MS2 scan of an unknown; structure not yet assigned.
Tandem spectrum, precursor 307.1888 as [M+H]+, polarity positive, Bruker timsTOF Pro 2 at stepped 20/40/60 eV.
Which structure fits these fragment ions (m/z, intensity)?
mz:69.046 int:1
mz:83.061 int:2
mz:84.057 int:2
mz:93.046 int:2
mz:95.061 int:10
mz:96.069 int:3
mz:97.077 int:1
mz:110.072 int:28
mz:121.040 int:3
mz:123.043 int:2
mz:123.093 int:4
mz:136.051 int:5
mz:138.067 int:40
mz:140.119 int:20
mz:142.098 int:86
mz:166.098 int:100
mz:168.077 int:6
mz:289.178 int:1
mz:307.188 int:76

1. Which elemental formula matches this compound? C14H22N6O2
2. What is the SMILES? C(Cn1ccc(NC(=O)Nc2c(C)nn(CC)c2C)n1)OC
